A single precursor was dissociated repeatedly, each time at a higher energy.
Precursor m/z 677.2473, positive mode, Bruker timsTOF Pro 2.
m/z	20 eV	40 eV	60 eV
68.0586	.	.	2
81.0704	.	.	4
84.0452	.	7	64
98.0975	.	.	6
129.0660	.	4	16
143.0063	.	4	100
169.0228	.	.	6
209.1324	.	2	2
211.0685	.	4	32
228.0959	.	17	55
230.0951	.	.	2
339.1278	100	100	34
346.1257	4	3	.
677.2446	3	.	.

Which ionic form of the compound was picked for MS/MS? [2M+H]+
Major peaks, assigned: 211.0685 C12H13ClF+, 143.0063 C7H5ClF+, 129.0660 C5H9N2O2+, 84.0452 C4H6NO+
MolecularFormula: C17H20ClFN2O2
Compound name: (2R)-N-{[1-(2-chloro-4-fluorophenyl)cyclopentyl]methyl}-5-oxopyrrolidine-2-carboxamide
Translate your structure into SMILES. O=C1CCC(C(=O)NCC2(c3ccc(F)cc3Cl)CCCC2)N1
